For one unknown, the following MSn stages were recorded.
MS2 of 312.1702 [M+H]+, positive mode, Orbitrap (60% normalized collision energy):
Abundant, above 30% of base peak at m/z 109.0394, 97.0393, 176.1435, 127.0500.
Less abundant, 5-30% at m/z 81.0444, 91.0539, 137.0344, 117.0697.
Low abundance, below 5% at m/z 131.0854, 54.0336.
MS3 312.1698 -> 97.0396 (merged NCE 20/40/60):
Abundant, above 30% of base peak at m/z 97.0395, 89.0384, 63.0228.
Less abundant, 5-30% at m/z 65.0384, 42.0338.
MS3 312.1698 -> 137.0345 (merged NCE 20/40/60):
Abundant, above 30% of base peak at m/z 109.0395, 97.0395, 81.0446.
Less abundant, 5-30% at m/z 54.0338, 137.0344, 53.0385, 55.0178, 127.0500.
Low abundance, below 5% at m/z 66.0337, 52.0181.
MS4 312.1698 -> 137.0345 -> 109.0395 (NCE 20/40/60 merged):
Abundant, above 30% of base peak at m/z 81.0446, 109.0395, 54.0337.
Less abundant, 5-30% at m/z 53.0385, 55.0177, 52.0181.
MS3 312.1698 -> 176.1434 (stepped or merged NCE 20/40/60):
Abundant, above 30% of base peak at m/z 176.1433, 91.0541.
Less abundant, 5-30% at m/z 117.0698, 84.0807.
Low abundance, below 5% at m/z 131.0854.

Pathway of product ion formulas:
C18H22N3O2+ -(C14H17NO)-> C4H5N2O+
C18H22N3O2+ -(C12H17N)-> C6H5N2O2+ -(CO)-> C5H5N2O+
C18H22N3O2+ -(C6H4N2O2)-> C12H18N+
- Give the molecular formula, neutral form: C18H21N3O2
- In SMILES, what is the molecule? C1CC(Cc2ccccc2)CCN1C(=O)Cn1ncccc1=O
